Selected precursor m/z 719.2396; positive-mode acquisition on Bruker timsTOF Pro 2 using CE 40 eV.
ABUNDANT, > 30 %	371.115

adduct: [2M+Na]+
neutral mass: 348.1241
formula: C18H21ClN2O3
rdbe: 9
smiles: CC1(C)COC(c2ccccc2Cl)CN1C(=O)Cc1cc(C)on1
